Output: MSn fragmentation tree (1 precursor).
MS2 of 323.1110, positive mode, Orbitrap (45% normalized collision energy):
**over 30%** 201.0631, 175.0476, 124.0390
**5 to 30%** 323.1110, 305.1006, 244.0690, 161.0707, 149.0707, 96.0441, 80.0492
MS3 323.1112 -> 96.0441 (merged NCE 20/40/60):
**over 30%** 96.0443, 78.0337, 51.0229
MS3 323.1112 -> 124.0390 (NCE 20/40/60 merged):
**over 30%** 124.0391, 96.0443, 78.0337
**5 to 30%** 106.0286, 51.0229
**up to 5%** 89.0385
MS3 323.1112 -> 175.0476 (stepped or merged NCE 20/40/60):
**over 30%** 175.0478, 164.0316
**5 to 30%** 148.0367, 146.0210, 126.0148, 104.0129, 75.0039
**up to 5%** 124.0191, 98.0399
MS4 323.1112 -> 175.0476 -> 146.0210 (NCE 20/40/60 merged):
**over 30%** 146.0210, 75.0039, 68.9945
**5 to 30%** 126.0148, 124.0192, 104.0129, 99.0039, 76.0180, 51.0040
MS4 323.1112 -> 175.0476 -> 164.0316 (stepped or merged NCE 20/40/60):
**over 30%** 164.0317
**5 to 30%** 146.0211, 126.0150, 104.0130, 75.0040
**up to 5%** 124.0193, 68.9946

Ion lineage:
C15H14F3N4O+ -(C8H8N2O)-> C7H6F3N2+ -(CH3N)-> C6H3F3N+
- What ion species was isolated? [M+H]+
- what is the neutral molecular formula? C15H13F3N4O
- Assigned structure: c1ccc(C(=O)NC2CN(c3cc(C(F)(F)F)ccn3)C2)nc1
